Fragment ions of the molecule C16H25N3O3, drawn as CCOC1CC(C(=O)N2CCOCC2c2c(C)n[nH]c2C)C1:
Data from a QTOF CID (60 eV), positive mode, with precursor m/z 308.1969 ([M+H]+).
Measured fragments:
(86.0604,1.00) "C4H8NO+", (93.0579,0.31) "C6H7N+", (94.0641,0.23) "C6H8N+", (97.0766,0.25) "C5H9N2+", (98.0605,0.39) "C5H8NO+", (109.0766,0.78) "C6H9N2+", (139.0872,0.25) "C7H11N2O+"
